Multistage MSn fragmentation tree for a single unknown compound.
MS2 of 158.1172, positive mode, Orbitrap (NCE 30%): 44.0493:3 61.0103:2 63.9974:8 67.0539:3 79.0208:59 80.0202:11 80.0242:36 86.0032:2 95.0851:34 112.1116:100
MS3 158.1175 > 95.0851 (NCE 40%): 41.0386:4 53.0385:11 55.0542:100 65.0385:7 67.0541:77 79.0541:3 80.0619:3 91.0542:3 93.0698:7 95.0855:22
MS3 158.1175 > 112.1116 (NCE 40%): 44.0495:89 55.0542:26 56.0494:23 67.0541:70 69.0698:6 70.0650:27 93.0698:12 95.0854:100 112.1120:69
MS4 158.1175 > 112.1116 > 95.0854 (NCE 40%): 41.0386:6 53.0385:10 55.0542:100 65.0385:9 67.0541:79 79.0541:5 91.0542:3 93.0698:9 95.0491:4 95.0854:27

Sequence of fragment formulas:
C8H16NO2+ -(CH5NO2)-> C7H11+
C8H16NO2+ -(CH2O2)-> C7H14N+ -(H3N)-> C7H11+
Which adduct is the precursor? [M+H]+. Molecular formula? C8H15NO2. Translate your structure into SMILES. CC1CCCCC1(N)C(=O)O.
